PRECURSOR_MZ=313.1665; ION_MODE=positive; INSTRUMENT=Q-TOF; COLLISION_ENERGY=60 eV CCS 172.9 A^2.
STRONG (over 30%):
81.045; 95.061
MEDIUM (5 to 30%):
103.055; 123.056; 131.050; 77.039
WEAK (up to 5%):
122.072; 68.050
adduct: [M+H]+
formula: C17H20N4O2
groups: amide, lactam, benzene ring, imidazole
smiles: c1nc(CCC(=O)N2CCNC(=O)CC2c2ccccc2)c[nH]1
